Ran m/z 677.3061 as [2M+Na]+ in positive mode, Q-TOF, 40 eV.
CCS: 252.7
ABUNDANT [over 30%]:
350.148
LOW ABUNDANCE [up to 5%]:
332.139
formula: C18H21N3O3
